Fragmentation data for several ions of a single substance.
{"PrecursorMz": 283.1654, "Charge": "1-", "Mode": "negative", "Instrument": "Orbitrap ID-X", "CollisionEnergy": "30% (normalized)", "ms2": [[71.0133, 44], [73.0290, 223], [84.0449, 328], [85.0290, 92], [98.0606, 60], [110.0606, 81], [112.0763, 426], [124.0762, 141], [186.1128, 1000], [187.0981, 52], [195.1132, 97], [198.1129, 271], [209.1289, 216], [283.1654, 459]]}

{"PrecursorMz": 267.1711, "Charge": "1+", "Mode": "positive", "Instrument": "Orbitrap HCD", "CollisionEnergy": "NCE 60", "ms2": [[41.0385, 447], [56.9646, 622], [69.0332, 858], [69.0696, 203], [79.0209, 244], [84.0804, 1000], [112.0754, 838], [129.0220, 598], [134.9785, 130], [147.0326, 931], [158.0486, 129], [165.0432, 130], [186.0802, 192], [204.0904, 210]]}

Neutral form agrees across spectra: 284.1727 from 283.1654 as [M-H]-; 284.1744 from 267.1711 as [M+H-H2O]+.
Formula: C14H24N2O4
Fragments: from the [M-H]- precursor, 198.1129 C10H16NO3-, 186.1128 C9H16NO3-, 112.0763 C6H10NO-, 84.0449 C4H6NO-, 73.0290 C3H5O2-
Smiles: CC(O)(CO)CNC(=O)C1CCCN(C(=O)C2CC2)C1
